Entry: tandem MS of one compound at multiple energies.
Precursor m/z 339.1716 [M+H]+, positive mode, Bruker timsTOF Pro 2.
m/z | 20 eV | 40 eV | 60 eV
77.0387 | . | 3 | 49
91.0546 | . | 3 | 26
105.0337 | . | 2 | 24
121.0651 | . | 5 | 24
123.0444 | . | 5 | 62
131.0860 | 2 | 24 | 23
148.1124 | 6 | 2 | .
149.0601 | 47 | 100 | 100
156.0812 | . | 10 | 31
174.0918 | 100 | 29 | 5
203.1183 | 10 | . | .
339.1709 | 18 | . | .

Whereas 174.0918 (C11H12NO+) is the most intense fragment under gentle conditions, 149.0601 (C9H9O2+) prevails under harsh ones.
Elemental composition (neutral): C20H22N2O3
Proper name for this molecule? N-[(2,3-dihydro-1,4-benzodioxin-6-yl)methyl]-5-methyl-1,2,3,4-tetrahydroisoquinoline-2-carboxamide
What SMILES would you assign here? Cc1cccc2c1CCN(C(=O)NCc1ccc3c(c1)OCCO3)C2
